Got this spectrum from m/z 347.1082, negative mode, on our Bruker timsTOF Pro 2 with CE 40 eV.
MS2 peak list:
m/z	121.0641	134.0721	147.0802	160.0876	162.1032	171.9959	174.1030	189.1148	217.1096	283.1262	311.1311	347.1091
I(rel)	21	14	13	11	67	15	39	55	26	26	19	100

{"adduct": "[M-H]-", "neutral_mass": "348.1153", "precursor_ion": "C17H17ClFN4O-", "fragments": "189.1148 C10H13N4-, 174.1030 C10H12N3-, 162.1032 C9H12N3-", "formula": "C17H18ClFN4O", "rdbe": "10", "groups": "amide; benzene ring; piperidine; aryl fluoride; aryl chloride", "smiles": "O=C(c1ccc(F)c(Cl)c1)N1CCCC(c2n[nH]c(C3CC3)n2)C1"}
